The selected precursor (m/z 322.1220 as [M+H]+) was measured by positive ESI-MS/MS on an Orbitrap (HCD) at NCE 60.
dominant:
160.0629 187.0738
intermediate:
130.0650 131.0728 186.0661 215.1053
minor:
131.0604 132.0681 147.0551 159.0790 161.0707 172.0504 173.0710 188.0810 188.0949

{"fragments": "215.1053 C12H13N3O+, 187.0738 C10H9N3O+, 186.0661 C10H8N3O+", "formula": "C15H19N3O3S", "rdbe": "8", "name": "N-[3-(6-ethoxypyridazin-3-yl)phenyl]propane-1-sulfonamide", "smiles": "CCCS(=O)(=O)Nc1cccc(-c2ccc(OCC)nn2)c1"}
